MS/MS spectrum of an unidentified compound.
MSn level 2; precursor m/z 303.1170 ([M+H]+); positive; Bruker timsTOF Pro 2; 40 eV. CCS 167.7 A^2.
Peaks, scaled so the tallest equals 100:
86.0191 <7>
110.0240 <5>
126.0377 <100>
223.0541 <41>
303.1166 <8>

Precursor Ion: C16H19N2O2S+
Fragments: 223.0541 C10H11N2O2S+, 126.0377 C6H8NS+, 110.0240 C5H4NO2+
Formula: C16H18N2O2S
Rdbe: 9
Groups: imide, thiazole
Smiles: C1=CC2CCC1C1C(=O)N(Cc3nc(C)c(C)s3)C(=O)C21
Name: 4-[(4,5-dimethyl-1,3-thiazol-2-yl)methyl]-4-azatricyclo[5.2.2.0,2,6]undec-8-ene-3,5-dione
